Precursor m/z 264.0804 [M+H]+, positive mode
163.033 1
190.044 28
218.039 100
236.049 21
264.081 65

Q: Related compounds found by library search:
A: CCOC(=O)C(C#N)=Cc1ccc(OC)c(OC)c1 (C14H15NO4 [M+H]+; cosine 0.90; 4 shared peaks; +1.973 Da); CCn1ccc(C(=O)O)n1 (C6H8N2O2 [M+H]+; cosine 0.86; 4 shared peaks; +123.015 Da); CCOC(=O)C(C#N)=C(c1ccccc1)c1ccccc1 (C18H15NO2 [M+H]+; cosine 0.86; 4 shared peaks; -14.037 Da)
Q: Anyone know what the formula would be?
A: C12H13N3O2S
Q: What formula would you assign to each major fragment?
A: 236.049 C10H10N3O2S+; 218.039 C10H8N3OS+; 190.044 C9H8N3S+
Q: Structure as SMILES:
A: CCOC(=O)CSc1ncn(-c2ccccc2)n1
Q: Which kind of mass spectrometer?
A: Bruker timsTOF Pro 2
Q: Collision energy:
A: 20 eV
Q: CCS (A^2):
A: 157.0
